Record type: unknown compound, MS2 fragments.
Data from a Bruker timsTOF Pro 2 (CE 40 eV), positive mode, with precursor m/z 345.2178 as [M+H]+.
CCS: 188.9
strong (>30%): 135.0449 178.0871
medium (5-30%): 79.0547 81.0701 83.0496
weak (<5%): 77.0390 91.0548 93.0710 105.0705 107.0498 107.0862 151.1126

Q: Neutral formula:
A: C20H28N2O3
Q: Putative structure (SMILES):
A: COc1ccc(C(=O)NCCNC2C3CCOC3C23CCCC3)cc1
